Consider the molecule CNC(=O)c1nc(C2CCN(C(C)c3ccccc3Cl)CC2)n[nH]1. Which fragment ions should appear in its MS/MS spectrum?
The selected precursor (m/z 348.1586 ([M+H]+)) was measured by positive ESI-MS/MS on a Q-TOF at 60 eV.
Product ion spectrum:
77.0392 37
82.0657 6
94.0656 11
95.0733 7
103.0547 100
123.0920 22
139.0312 27
179.0934 9
